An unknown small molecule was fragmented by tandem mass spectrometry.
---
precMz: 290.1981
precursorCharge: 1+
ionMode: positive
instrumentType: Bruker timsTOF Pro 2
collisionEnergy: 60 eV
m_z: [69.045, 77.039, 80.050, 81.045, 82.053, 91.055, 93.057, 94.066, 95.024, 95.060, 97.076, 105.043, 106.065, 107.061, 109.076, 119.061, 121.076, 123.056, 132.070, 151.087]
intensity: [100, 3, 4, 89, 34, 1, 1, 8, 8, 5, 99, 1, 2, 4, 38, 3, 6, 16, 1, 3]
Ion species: [M+H]+. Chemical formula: C15H23N5O. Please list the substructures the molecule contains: secondary amine, imidazole, pyrazole. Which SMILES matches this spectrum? CCn1cncc1CNCC1CCCOC1c1cn[nH]c1.
